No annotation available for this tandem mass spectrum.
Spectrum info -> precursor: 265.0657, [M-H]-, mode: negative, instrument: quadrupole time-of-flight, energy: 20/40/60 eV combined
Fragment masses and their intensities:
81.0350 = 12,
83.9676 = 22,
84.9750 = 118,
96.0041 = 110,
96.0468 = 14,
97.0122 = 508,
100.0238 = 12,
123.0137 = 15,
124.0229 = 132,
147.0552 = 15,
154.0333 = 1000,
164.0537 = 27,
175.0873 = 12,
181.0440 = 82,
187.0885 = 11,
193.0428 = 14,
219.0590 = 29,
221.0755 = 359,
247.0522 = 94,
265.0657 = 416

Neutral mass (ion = [M-H]-): 265.0657 + 1.0073 = 266.0730 Da.
Mass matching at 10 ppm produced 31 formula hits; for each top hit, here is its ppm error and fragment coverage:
C12H14N2O3S +1.7 ppm, 94%
C9H15FN2O4S -2.6 ppm, 93%
C7H15ClN6OS +5.0 ppm, 77%
C10H11FN6S -7.6 ppm, 33%
C12H14N2O3S accounts for the largest share of fragment intensity and is selected (+1.7 ppm, RDBE 7).
Here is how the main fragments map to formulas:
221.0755 C11H13N2OS-, loss of carbon dioxide (CO2)
181.0440 C8H9N2OS-, loss of C4H4O2
154.0333 C7H8NOS-, loss of C5H5NO2
124.0229 C6H6NS-, loss of C6H7NO3
96.0041 C5H4S-, loss of C7H9N2O3
Answer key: 2-[N-cyclopropyl-1-(2-cyclopropyl-1,3-thiazol-4-yl)formamido]acetic acid (C12H14N2O3S); SMILES O=C(O)CN(C(=O)c1csc(C2CC2)n1)C1CC1
